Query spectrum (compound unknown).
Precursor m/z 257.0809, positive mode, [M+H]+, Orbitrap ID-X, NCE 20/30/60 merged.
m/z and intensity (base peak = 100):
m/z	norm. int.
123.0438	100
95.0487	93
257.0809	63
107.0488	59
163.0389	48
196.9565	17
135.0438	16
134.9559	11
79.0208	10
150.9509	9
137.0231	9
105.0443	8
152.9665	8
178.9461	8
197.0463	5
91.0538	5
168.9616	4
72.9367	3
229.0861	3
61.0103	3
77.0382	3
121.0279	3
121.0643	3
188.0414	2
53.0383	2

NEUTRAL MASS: 256.0736
FRAGMENTS: 163.0389 C9H7O3+; 135.0438 C8H7O2+; 123.0438 C7H7O2+; 107.0488 C7H7O+; 95.0487 C6H7O+
FORMULA: C15H12O4
CLASS: Isoflavans
NP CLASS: Shikimates and Phenylpropanoids > Isoflavonoids > Isoflavanones
SMILES: O=C1c2ccc(O)cc2OCC1c1ccc(O)cc1
NAME: s-dihydrodaidzein
MAIN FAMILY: Fabaceae
